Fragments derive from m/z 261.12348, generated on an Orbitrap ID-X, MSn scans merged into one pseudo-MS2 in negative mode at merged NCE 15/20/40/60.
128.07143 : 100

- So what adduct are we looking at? [M-H]-
- Write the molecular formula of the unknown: C14H18N2O3
- Fragmentation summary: 128.07143 C6H10NO2-
- Elucidated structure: Cc1cccc(NC(=O)N2CCCC(C(=O)O)C2)c1
